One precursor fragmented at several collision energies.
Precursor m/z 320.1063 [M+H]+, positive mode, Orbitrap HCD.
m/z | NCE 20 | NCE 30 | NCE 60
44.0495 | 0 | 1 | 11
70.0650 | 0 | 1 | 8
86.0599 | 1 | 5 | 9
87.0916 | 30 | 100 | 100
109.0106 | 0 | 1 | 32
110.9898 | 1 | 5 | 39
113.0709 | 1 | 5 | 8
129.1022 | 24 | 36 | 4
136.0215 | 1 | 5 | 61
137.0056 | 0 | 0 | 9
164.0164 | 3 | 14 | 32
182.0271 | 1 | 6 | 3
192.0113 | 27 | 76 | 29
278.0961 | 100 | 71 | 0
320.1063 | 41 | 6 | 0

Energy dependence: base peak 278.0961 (C13H16N3O2S+) at low CE -> 87.0916 (C4H11N2+) at high CE.
Main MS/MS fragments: 278.0961 C13H16N3O2S+, 192.0113 C9H6NO2S+, 164.0164 C8H6NOS+, 136.0215 C7H6NS+, 129.1022 C6H13N2O+, 87.0916 C4H11N2+, 44.0495 C2H6N+. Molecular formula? C15H17N3O3S. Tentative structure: CC(=O)N1CCN(C(=O)Cc2cc(-c3cccs3)on2)CC1.
